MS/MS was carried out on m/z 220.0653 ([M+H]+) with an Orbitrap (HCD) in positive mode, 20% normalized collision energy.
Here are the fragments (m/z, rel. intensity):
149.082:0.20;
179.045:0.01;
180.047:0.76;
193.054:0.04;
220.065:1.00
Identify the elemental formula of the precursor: C9H10N5S+. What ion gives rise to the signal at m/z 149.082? C7H9N4+. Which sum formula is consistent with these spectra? C9H9N5S. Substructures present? nitrile; thioether; pyrimidine. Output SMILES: Cc1cc(C)n2nc(SCC#N)nc2n1.
